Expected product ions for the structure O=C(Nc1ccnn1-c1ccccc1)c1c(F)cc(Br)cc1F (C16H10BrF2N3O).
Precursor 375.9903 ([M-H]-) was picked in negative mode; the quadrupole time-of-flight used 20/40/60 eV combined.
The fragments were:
strong (>30%): 190.931 170.925
medium (5-30%): 78.919 375.989
CCS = 174.6
